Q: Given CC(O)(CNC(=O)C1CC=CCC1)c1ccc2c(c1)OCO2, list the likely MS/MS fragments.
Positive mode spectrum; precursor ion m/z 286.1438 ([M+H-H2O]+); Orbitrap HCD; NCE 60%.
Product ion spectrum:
53.038 <2>
56.049 <5>
79.054 <21>
81.069 <100>
103.054 <15>
120.080 <9>
131.049 <22>
148.075 <7>
161.059 <2>
163.063 <2>
178.086 <22>
